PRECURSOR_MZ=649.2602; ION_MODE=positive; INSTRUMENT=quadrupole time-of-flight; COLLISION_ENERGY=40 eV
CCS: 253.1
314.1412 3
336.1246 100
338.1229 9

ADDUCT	[2M+Na]+
FORMULA	C15H23NO4S
FRAGMENTS	336.1246 C15H23NNaO4S+
